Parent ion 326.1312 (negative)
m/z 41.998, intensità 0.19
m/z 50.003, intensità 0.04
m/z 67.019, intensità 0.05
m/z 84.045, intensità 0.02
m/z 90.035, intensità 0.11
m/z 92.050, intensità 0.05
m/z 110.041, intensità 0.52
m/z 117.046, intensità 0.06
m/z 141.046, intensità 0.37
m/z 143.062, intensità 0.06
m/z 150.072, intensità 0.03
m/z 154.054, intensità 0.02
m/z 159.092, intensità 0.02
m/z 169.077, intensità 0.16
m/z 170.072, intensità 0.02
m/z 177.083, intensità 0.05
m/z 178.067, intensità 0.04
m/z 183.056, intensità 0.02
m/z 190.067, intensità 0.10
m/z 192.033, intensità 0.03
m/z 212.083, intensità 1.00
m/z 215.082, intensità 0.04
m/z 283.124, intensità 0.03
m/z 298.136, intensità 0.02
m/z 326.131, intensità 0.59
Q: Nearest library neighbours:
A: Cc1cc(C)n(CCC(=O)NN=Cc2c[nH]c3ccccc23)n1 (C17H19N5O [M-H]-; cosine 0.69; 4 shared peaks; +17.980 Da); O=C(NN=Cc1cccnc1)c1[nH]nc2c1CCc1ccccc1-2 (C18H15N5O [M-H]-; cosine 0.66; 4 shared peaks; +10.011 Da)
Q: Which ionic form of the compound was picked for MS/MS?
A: [M-H]-
Q: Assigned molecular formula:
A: C18H18FN3O2
Q: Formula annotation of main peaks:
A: 212.083 C12H10N3O-, 169.077 C11H9N2-, 141.046 C9H5N2-, 110.041 C6H5FN-, 41.998 CNO-
Q: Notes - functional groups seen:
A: lactam; urea; benzene ring; aryl fluoride
Q: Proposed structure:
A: O=C(Nc1cccc(F)c1)NC1CCCN(c2ccccc2)C1=O
Q: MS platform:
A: Orbitrap ID-X, MSn scans merged into one pseudo-MS2
Q: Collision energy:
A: merged NCE 20/30/40/60
